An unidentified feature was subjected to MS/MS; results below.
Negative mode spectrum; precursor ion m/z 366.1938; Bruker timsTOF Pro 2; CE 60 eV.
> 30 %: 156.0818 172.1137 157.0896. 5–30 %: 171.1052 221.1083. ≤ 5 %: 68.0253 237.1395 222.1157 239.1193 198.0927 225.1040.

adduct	[M-H]-
formula	C20H25N5O2
smiles	CC(C)(C)c1ccc2cc(C(=O)N3CCOC(Cn4ccnn4)C3)[nH]c2c1
